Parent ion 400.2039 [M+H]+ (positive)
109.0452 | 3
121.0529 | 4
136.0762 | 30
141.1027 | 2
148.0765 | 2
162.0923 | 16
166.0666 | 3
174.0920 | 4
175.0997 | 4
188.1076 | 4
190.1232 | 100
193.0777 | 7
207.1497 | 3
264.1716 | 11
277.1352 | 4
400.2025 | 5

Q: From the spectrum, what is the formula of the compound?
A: C22H26FN3O3
Q: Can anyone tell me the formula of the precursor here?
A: C22H27FN3O3+
Q: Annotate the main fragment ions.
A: 277.1352 C15H18FN2O2+, 193.0777 C10H10FN2O+, 136.0762 C8H10NO+
Q: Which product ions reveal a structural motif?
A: 109.0452 = fluorobenzyl
Q: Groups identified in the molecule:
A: amide; methoxy; aniline nitrogen; benzene ring; piperidine; aryl fluoride
Q: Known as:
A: 2-(3-fluorophenyl)-N-({[1-(2-methoxyphenyl)piperidin-4-yl]carbamoyl}methyl)acetamide
Q: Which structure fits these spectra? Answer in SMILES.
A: COc1ccccc1N1CCC(NC(=O)CNC(=O)Cc2cccc(F)c2)CC1
Q: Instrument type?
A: Bruker timsTOF Pro 2
Q: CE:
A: 40 eV
Q: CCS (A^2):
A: 193.1
